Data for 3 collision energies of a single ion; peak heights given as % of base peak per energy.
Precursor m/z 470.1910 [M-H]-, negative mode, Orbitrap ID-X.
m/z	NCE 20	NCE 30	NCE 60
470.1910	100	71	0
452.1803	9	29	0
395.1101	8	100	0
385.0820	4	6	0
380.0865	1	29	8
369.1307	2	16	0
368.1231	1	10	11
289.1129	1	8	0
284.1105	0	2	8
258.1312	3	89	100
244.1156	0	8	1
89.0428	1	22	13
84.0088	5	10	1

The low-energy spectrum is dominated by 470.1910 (C27H33ClNO2S-), the high-energy spectrum by 258.1312 (C16H20NS-).
{"fragments": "452.1803 C27H31ClNOS-; 380.0865 C22H19ClNOS-; 368.1231 C22H23ClNS-; 258.1312 C16H20NS-; 89.0428 C4H9S-", "formula": "C27H34ClNO2S", "smiles": "CC(C)c1ccc2c(c1)c(SC(C)(C)C)c(CC(C)(C)C(=O)O)n2Cc1ccc(Cl)cc1"}
